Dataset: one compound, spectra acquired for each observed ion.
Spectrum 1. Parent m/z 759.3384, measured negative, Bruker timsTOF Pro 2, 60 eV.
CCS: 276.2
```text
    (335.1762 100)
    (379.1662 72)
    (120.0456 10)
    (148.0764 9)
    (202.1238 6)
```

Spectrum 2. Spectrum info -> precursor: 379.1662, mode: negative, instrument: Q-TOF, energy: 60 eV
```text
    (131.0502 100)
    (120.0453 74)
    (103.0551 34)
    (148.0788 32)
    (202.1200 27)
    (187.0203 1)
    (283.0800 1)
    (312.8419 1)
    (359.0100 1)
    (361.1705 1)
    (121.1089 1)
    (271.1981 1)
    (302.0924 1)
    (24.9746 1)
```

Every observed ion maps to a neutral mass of 380.1728 from 759.3384 as [2M-H]-; 380.1735 from 379.1662 as [M-H]-.
FORMULA: C22H24N2O4
FRAGMENTS: from the [M-H]- precursor, 131.0502 C9H7O-; 120.0453 C7H6NO-; 103.0551 C8H7-
SMILES: O=C(CCc1ccc(C(=O)O)cc1)NC1CCN(C(=O)c2ccccc2)CC1
NAME: 4-{2-[(1-benzoylpiperidin-4-yl)carbamoyl]ethyl}benzoic acid
